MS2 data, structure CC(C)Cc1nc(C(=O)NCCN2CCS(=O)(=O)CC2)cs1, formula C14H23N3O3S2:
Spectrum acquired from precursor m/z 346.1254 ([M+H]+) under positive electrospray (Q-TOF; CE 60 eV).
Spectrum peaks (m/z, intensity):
strong (>30%): 167.0644 168.0483
medium (5-30%): 125.0171 169.0558 211.0905 83.9905 84.0811 140.0532 99.0263
weak (<5%): 111.0015 84.9745 82.0656
Collision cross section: 188.7
